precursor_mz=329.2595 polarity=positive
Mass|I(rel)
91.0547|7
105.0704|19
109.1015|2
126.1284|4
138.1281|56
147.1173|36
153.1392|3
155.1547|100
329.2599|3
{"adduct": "[M+H]+", "formula": "C21H32N2O", "precursor_ion": "C21H33N2O+", "smiles": "C(c1ccc(CC(=O)N2CCC(C3CCNC3)CC2)cc1)C(C)C", "name": "2-[4-(2-methylpropyl)phenyl]-1-[4-(pyrrolidin-3-yl)piperidin-1-yl]ethan-1-one", "instrument": "Bruker timsTOF Pro 2", "collision_energy": "40 eV", "ccs": "180.6"}
